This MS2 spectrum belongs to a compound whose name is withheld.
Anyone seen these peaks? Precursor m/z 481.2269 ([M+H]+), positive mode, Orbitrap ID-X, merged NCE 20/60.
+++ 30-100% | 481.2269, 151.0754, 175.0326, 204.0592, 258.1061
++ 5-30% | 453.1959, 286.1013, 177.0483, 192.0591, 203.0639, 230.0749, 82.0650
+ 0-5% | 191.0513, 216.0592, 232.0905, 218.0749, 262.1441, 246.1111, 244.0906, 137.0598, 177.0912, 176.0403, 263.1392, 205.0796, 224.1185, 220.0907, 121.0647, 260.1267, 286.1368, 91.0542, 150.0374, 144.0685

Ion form [M+H]+; neutral M computed as 481.2269 - 1.0073 = 480.2196.
Mass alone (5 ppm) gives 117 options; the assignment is C26H32N4O3S, error +0.2 ppm, RDBE 13.
The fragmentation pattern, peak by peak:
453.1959 C24H29N4O3S+, loss of ethylene (C2H4)
286.1013 C15H16N3OS+, loss of C11H17NO2
258.1061 C14H16N3S+, loss of C12H17NO3
204.0592 C10H10N3S+, loss of C16H23NO3
203.0639 C11H11N2S+, loss of C15H22N2O3
192.0591 C9H10N3S+, loss of C17H23NO3
177.0483 C9H9N2S+, loss of C17H24N2O3
175.0326 C9H7N2S+, loss of C17H26N2O3
151.0754 C9H11O2+, loss of C17H22N4OS
Likely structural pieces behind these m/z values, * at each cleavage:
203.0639 *c1nc(C2CCC2)nc2csc(C)c12
151.0754 *Cc1cc(OC)cc(OC)c1
Annotated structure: 1-{2-CYCLOBUTYL-5-METHYLTHIENO[3,4-D]PYRIMIDIN-4-YL}-N-[(3,5-DIMETHOXYPHENYL)METHYL]PIPERIDINE-4-CARBOXAMIDE (C26H32N4O3S), n1c(C2CCC2)nc(N2CCC(C(=O)NCc3cc(OC)cc(OC)c3)CC2)c2c(C)scc12
Isomers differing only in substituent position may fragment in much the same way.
